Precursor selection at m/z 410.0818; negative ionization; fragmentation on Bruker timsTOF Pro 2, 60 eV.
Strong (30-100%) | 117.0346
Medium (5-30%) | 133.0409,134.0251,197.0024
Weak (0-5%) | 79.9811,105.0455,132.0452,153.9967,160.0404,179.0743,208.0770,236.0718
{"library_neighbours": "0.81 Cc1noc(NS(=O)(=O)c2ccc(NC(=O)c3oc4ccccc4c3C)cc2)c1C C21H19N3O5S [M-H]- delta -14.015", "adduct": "[M-H]-", "candidate_formulas": "C20H17N3O5S (+0.4 ppm), C11H22ClF3N5O2PS (+4.5 ppm), C13H18FN3O11 (-8.4 ppm); 206 CHNOPSFCl formulas within 10 ppm", "formula": "C20H17N3O5S", "precursor_ion": "C20H16N3O5S-", "class": "Benzene and substituted derivatives", "smiles": "o1c(C(=O)Nc2ccc(S(=O)(=O)Nc3onc(C)c3C)cc2)cc2ccccc12"}
